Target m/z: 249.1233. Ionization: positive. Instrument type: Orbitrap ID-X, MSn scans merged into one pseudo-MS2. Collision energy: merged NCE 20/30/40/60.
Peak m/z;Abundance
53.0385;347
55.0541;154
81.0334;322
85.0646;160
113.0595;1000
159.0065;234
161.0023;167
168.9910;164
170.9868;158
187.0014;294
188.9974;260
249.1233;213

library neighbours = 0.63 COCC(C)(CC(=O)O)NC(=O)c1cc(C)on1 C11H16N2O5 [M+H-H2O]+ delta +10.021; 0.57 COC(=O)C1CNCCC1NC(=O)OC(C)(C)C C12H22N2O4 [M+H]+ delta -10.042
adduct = [M+H-H2O]+
formula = C13H18N2O4
smiles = COCC(C)(CC(=O)O)NC(=O)c1cccc(C)n1
